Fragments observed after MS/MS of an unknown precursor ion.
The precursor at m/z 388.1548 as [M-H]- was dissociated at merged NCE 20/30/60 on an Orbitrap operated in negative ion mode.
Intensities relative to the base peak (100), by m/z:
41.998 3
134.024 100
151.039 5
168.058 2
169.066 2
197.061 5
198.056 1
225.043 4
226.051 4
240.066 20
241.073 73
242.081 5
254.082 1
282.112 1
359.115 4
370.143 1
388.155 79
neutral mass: 389.1627
precursor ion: C24H22NO4-
fragments: 242.081 C14H12NO3-, 241.073 C14H11NO3-, 240.066 C14H10NO3-, 197.061 C13H9O2-, 134.024 C7H4NO2-
diagnostic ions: 41.998 = cyanate
formula: C24H23NO4
rdbe: 14
groups: amide; ketone; methoxy; benzene ring
smiles: CCC(Oc1cccc(NC(=O)c2cccc(OC)c2)c1)C(=O)c1ccccc1
